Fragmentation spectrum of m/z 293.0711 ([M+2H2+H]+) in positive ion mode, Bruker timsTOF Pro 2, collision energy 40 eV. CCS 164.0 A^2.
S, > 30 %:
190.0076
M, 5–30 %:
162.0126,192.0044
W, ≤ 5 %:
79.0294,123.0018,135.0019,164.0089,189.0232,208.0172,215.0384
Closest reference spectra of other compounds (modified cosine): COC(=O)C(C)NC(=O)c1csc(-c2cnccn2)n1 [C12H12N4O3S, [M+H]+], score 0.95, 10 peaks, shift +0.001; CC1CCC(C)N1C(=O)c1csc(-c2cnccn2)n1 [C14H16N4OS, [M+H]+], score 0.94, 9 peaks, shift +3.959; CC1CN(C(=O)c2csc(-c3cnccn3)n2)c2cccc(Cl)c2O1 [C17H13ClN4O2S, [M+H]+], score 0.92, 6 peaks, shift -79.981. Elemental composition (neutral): C11H13ClN2O3S. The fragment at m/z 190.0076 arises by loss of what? C4H9NO2. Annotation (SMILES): CNC(=O)C1CN(C(=O)c2ccc(Cl)s2)CCO1. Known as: 4-(5-chlorothiophene-2-carbonyl)-N-methylmorpholine-2-carboxamide.
